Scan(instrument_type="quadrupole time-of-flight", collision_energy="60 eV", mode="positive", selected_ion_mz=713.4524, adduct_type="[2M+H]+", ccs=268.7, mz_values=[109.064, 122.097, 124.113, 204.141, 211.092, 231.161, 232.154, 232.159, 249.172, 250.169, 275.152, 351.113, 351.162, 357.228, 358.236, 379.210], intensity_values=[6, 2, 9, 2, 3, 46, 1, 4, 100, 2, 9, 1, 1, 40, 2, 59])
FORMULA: C20H28N4O2
FRAGMENTS: 357.228 C20H29N4O2+; 275.152 C14H19N4O2+; 249.172 C13H21N4O+; 231.161 C13H19N4+; 124.113 C8H14N+; 109.064 C7H9O+
NAME: 1-methyl-N-(2-{spiro[2.3]hexane-1-carbonyl}-octahydro-1H-isoindol-4-yl)-1H-pyrazole-3-carboxamide
SMILES: Cn1ccc(C(=O)NC2CCCC3CN(C(=O)C4CC45CCC5)CC32)n1
